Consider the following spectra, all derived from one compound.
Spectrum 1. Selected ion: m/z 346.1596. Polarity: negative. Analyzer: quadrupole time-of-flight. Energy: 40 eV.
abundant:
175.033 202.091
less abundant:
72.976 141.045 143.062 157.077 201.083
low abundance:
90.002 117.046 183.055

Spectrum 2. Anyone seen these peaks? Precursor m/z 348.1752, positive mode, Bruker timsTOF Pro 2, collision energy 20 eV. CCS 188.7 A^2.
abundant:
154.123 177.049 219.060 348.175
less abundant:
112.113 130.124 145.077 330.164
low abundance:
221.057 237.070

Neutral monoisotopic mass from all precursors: 347.1669 from 346.1596 as [M-H]-, 347.1679 from 348.1752 as [M+H]+.
- Provide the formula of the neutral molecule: C18H25N3O2S
- Write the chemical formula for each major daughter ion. from the [M+H]+ precursor, 330.164 C18H24N3OS+, 219.060 C11H11N2OS+, 177.049 C9H9N2S+, 154.123 C9H16NO+, 145.077 C9H9N2+
- Structure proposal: c1ccc2[nH]c(C(C)SCC(=O)NCC3(O)CCCCC3)nc2c1
